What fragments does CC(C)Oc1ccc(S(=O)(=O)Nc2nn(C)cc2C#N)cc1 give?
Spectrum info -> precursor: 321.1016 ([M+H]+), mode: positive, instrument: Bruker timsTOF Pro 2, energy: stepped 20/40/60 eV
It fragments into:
279.056/100%
213.078/31%
156.996/29%
93.034/18%
123.067/17%
121.050/17%
198.055/10%
94.042/10%
109.029/8%
185.014/6%
122.059/6%
186.067/4%
79.030/3%
321.103/3%
261.045/3%
199.048/3%
172.051/3%
215.093/2%
